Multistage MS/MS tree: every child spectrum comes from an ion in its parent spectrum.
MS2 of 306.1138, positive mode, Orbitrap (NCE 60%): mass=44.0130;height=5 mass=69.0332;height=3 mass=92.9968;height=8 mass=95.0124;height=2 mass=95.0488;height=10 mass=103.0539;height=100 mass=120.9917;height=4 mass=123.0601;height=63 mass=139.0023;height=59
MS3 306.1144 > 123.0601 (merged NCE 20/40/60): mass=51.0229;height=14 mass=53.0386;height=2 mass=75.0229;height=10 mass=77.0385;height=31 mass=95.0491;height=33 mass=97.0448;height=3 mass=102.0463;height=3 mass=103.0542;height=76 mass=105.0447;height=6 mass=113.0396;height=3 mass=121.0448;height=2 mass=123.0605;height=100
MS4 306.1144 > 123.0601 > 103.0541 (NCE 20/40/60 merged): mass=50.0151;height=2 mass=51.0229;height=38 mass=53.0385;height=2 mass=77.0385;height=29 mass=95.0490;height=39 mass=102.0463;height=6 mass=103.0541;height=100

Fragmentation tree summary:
C16H17FNO4+ -(C8H9NO4)-> C8H8F+ -(FH)-> C8H7+
{"adduct": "[M+H]+", "formula": "C16H16FNO4", "smiles": "CCN(C(=O)c1cc(C(=O)O)co1)C(C)c1ccc(F)cc1"}
